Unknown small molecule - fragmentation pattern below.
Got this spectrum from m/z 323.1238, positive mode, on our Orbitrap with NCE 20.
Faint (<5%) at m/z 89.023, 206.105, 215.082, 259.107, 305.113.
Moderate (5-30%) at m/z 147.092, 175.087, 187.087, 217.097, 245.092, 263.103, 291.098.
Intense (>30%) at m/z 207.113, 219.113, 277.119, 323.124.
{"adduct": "[M+H]+", "fragments": "277.119 C14H17N2O4+; 219.113 C12H15N2O2+; 207.113 C11H15N2O2+", "neutral_losses": "CH2O2 (formic acid (or H2O + CO)) to 277.119", "formula": "C15H18N2O6", "rdbe": "8", "smiles": "COC(=O)N1CCCc2cc(NC(=O)COCC(=O)O)ccc21"}
